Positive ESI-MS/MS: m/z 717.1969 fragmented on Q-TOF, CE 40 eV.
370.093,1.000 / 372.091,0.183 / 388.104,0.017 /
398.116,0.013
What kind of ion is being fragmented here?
[2M+Na]+
Give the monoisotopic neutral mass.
347.1037
Write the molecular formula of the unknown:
C17H18ClN3O3
